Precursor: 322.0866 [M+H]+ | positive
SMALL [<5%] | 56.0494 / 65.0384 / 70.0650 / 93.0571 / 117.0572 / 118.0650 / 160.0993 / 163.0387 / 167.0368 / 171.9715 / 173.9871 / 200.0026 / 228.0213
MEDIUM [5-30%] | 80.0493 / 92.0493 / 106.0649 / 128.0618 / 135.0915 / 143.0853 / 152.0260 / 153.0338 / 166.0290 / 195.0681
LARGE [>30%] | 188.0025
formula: C16H17Cl2N3
precursor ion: C16H18Cl2N3+
fragments: 195.0681 C10H12ClN2+; 188.0025 C8H8Cl2N+; 166.0290 C8H7ClN2+; 153.0338 C8H8ClN+; 92.0493 C6H6N+
instrument: Orbitrap ID-X
collision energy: 60% (normalized)
